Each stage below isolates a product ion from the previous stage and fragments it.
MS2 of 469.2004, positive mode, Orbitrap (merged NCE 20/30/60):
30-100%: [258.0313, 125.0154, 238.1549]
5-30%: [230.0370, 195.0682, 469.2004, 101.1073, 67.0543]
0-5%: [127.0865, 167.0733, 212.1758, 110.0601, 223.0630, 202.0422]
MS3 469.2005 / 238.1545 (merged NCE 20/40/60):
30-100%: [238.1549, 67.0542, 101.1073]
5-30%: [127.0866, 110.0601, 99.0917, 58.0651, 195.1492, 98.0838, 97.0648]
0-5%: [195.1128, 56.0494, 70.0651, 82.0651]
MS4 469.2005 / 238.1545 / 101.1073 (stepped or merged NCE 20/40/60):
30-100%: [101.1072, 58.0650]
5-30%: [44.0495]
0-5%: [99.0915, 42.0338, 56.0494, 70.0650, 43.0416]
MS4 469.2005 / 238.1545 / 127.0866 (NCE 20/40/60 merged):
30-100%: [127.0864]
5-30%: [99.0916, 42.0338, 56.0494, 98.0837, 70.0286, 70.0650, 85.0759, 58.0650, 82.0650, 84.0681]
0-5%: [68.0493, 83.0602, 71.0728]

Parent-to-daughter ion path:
C25H30ClN4O3+, minus C13H10ClNO gives C12H20N3O2+, minus C7H7NO2 gives C5H13N2+
C25H30ClN4O3+, minus C13H10ClNO gives C12H20N3O2+, minus C6H9NO gives C6H11N2O+
1. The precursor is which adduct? [M+H]+
2. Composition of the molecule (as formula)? C25H29ClN4O3
3. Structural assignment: CN1CCN(C(=O)C2CCN(C(=O)c3cc4occc4n3Cc3ccc(Cl)cc3)CC2)CC1
4. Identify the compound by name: 1-(1-{4-[(4-CHLOROPHENYL)METHYL]-4H-FURO[3,2-B]PYRROLE-5-CARBONYL}PIPERIDINE-4-CARBONYL)-4-METHYLPIPERAZINE
